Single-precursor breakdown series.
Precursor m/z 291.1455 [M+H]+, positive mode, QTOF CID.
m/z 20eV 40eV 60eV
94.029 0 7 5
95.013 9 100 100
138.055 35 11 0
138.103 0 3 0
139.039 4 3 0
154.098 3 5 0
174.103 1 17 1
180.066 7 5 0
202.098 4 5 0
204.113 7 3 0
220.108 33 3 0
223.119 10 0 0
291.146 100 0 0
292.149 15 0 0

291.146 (C14H19N4O3+) is most intense at low collision energy but is overtaken by 95.013 (C5H3O2+) at high collision energy.
Q: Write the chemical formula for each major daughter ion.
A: 223.119 C10H15N4O2+; 138.055 C7H8NO2+; 95.013 C5H3O2+
Q: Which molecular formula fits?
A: C14H18N4O3
Q: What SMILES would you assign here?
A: CCCc1n[nH]c(C2CN(C(=O)c3ccco3)CCO2)n1
